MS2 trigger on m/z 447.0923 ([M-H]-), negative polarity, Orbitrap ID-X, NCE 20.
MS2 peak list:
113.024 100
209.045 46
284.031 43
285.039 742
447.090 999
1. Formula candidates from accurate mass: C12H25ClF4N4O3S2 (+0.7 ppm), C19H16N10S2 (-1.1 ppm), C21H20O11 (-2.2 ppm), C16H23F3O9S (-4.3 ppm); 175 CHNOPSFCl formulas within 5 ppm
2. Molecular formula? C21H20O11
3. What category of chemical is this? Flavonoids / Flavonoid glycosides
4. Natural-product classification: Shikimates and Phenylpropanoids; Flavonoids
5. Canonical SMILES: O=c1c(OC2OC(CO)C(O)C(O)C2O)c(-c2ccc(O)cc2)oc2cc(O)cc(O)c12
6. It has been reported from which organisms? Camellia sinensis, Phaseolus vulgaris, Ginkgo biloba and 534 more
